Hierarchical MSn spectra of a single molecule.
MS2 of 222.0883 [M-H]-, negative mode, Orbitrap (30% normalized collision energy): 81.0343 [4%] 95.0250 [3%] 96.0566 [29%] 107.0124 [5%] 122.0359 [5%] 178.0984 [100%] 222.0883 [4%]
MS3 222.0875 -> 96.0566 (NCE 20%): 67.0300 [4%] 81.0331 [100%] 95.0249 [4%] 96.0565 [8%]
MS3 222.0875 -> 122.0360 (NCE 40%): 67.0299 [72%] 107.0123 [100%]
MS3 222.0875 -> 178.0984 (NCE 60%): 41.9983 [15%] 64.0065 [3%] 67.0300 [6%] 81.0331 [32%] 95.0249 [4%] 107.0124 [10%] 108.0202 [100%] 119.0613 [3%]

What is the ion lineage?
C10H12N3O3- -(C6H6O3)-> C4H6N3-
C10H12N3O3- -(C5H8O2)-> C5H4N3O-
C10H12N3O3- -(CO2)-> C9H12N3O-
Q: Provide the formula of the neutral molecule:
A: C10H13N3O3
Q: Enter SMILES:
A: Cn1cc(N2CC(C(=O)O)CCC2=O)cn1
